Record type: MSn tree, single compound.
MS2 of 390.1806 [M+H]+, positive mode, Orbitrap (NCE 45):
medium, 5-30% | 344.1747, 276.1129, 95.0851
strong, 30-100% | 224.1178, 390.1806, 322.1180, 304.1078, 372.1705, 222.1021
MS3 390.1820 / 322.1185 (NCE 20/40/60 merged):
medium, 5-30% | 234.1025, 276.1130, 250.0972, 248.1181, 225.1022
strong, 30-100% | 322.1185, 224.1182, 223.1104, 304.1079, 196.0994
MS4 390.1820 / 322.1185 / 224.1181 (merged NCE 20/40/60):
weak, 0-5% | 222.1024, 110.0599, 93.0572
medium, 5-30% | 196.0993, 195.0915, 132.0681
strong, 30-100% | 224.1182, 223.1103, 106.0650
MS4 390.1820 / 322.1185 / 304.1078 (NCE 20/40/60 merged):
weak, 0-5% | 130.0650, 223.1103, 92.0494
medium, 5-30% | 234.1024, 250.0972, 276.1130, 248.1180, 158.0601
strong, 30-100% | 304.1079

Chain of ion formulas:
C23H24N3O3+, minus C5H8 gives C18H16N3O3+, minus C4H2O3 gives C14H14N3+
C23H24N3O3+, minus C5H8 gives C18H16N3O3+, minus H2O gives C18H14N3O2+
Question: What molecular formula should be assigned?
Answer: C23H23N3O3
Question: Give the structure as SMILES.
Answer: CC1=CCC(C(=O)O)C(C(=O)Nc2ccc(-c3cn4cccc(C)c4n3)cc2)C1
